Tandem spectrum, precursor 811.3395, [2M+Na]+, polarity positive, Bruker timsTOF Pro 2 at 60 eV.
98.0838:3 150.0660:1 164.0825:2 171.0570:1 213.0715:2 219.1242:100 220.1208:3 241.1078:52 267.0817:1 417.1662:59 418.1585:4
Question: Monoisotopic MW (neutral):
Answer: 394.1753
Question: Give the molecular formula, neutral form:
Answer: C20H22N6O3
Question: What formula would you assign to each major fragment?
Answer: 241.1078 C13H13N4O+, 219.1242 C11H15N4O+
Question: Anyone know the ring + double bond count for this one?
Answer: 13
Question: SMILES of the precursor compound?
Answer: c1(OC)ccc(-c2noc(CN3CCN(C(=O)c4cnc(C)cn4)CC3)n2)cc1
Question: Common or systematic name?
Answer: 2-(4-{[3-(4-methoxyphenyl)-1,2,4-oxadiazol-5-yl]methyl}piperazine-1-carbonyl)-5-methylpyrazine
